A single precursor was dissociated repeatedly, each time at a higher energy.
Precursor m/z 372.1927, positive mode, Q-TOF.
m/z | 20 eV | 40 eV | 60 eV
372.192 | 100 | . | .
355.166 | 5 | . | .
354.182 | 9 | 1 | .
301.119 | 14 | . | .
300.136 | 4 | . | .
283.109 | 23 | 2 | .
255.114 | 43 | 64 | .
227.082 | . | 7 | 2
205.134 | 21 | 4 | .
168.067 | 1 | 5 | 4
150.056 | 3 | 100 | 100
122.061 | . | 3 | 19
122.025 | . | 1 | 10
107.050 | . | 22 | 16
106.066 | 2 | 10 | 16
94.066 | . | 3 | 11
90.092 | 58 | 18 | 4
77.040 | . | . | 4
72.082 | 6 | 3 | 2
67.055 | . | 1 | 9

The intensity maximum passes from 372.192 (C20H26N3O4+) at low energy to 150.056 (C8H8NO2+) at high energy.
What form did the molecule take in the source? [M+H]+
Which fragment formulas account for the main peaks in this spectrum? 301.119 C16H17N2O4+, 283.109 C16H15N2O3+, 255.114 C15H15N2O2+, 205.134 C12H17N2O+, 150.056 C8H8NO2+, 122.061 C7H8NO+, 122.025 C6H4NO2+, 107.050 C7H7O+
Top-ranked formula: C20H25N3O4
Top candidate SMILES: CCC(CO)NC(=O)Cc1ccc(NC(=O)c2coc(C3CCC3)n2)cc1
